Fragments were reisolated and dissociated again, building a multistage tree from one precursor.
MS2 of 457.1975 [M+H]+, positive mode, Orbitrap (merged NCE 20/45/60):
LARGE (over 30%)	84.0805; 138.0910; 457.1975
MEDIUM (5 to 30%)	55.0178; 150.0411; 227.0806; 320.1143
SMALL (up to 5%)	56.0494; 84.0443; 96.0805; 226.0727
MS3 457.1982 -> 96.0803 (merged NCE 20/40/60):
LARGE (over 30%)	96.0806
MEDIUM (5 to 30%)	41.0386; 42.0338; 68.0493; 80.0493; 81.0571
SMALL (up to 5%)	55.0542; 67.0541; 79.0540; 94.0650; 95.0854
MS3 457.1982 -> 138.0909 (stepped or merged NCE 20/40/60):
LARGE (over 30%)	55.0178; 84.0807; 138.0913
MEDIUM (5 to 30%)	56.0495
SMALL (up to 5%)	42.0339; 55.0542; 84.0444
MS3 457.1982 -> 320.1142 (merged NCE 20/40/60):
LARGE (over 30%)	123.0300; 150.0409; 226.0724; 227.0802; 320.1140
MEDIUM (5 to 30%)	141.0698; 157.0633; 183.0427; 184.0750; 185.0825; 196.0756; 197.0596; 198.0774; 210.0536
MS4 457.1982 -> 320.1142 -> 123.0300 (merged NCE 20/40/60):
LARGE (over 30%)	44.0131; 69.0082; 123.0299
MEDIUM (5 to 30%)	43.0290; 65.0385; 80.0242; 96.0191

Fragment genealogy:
C25H25N6O3+ -(C19H15N5O3)-> C6H10N+
C25H25N6O3+ -(C17H13N5O2)-> C8H12NO+
C25H25N6O3+ -(C8H11NO)-> C17H14N5O2+
Q: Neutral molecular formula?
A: C25H24N6O3
Q: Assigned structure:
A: C=CC(=O)N1CCCC(n2c(=O)n(-c3ccc(Oc4ccccc4)cc3)c3c(N)ncnc32)C1
